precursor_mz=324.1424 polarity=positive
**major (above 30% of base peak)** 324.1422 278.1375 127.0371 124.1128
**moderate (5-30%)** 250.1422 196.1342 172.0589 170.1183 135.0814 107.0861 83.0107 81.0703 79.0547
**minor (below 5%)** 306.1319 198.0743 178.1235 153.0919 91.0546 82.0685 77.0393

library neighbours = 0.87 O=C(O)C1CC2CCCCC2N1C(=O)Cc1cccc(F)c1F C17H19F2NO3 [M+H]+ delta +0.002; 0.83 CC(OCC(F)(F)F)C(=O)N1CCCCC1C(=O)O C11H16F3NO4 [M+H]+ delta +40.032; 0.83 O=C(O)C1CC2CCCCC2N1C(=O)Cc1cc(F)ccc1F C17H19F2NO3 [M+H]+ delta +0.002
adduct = [M+H]+
neutral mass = 323.1344
formula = C14H20F3NO4
name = 1-[2-(2,2,2-trifluoroethoxy)propanoyl]-octahydro-1H-indole-2-carboxylic acid
smiles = C1CCCC2CC(C(=O)O)N(C(=O)C(C)OCC(F)(F)F)C12
instrument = Bruker timsTOF Pro 2
collision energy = stepped 20/40/60 eV
ccs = 165.9
